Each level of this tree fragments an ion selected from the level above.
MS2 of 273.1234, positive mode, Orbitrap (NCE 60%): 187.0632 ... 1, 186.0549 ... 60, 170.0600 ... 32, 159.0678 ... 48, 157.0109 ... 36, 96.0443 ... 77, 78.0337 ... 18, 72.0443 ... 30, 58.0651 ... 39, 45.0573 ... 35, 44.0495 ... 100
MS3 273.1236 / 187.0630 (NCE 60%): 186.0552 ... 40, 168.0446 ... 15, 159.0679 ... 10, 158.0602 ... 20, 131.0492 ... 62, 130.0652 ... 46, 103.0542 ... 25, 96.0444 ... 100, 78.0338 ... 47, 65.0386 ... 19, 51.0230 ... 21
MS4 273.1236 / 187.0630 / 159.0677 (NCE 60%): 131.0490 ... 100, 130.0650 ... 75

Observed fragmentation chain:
C15H17N2O3+, minus C4H8NO gives C11H9NO2+, minus CO gives C10H9NO+
ADDUCT: [M+H]+
FORMULA: C15H16N2O3
SMILES: CN(C)C(=O)COc1ccc(Oc2ccccn2)cc1
